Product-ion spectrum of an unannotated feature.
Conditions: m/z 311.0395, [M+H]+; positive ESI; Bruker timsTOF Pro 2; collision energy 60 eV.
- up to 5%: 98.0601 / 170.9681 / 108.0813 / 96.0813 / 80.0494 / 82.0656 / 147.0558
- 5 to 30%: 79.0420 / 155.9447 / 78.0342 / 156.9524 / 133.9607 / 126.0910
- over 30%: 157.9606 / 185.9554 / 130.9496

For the [M+H]+ case the neutral comes to 311.0395 - 1.0073 = 310.0322 Da.
Elemental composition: C13H15BrN2O2, +1.7 ppm, RDBE 7.
Breaking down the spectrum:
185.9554 C6H5BrNO+, loss of C7H11NO
157.9606 C5H5BrN+, loss of C8H11NO2
156.9524 C5H4BrN+, loss of C8H12NO2
155.9447 C5H3BrN+, loss of C8H13NO2
126.0910 C7H12NO+, loss of C6H4BrNO
79.0420 C5H5N+, loss of C8H11BrNO2
78.0342 C5H4N+, loss of C8H12BrNO2
These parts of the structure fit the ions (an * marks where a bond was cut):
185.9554 *C(=O)c1cncc(Br)c1
157.9606 *c1cncc(Br)c1
156.9524 *c1cncc(Br)c1
155.9447 *c1cncc(Br)c1
Structure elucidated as O=C(c1cncc(Br)c1)N1CCOC2CCCC21; its formula is C13H15BrN2O2.
